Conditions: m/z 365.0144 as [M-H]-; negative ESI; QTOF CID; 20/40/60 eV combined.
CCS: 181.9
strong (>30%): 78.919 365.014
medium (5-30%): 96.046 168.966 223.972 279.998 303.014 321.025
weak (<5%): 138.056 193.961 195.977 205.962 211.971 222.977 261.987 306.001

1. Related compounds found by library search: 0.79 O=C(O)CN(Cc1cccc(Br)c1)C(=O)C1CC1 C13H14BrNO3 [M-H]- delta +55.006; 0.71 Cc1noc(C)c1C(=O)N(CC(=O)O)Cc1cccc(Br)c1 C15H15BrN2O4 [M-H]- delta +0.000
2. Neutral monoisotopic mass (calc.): 366.0215
3. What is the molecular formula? C15H15BrN2O4
4. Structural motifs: carboxylic acid, amide, benzene ring, aryl bromide
5. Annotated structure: Cc1nc(C)c(C(=O)N(CC(=O)O)Cc2cccc(Br)c2)o1
